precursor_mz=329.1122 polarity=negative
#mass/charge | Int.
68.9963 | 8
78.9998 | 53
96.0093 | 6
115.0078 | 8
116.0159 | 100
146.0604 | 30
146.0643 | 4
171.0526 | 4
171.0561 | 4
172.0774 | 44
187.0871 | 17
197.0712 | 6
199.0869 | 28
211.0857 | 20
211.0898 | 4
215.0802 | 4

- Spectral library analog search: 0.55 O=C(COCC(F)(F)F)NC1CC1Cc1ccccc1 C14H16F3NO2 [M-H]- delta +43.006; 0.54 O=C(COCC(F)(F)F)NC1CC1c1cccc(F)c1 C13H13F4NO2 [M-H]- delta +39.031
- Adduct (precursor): [M-H]-
- Formula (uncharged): C15H17F3N2O3
- Deduced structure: O=C(COCC(F)(F)F)NC(C)c1ccc2c(c1)CCC(=O)N2
- Which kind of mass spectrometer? Bruker timsTOF Pro 2
- CE: 40 eV
- Collision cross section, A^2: 178.6
